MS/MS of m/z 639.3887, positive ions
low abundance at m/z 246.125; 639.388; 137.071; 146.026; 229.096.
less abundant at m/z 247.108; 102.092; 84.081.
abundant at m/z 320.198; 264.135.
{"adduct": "[2M+H]+", "formula": "C17H25N3O3", "rdbe": "7", "smiles": "CC(C)(C)NC(=O)c1cccc(NC(=O)N2CCCC(O)C2)c1", "instrument": "Bruker timsTOF Pro 2", "collision_energy": "20/40/60 eV combined", "ccs": "251.4"}
